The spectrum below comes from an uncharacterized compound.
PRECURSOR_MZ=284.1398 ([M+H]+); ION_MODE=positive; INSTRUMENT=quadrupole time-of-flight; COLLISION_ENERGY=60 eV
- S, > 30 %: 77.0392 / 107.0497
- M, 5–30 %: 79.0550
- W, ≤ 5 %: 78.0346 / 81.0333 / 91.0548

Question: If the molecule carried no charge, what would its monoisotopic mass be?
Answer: 283.1321
Question: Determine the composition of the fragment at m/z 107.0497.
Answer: C7H7O+
Question: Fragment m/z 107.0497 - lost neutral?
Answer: C9H11N3O
Question: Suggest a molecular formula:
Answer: C16H17N3O2
Question: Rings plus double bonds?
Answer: 10
Question: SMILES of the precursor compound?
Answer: CC(C)Oc1cccc(Cn2nc3ccccn3c2=O)c1
